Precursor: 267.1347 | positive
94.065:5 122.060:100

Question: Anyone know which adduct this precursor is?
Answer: [M+H]+
Question: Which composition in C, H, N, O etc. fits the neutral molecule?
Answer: C13H18N2O4
Question: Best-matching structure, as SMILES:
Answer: c1(C)ccc(C(=O)N2CCOCC2CC(=O)O)n1C
Question: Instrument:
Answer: Bruker timsTOF Pro 2
Question: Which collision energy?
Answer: stepped 20/40/60 eV
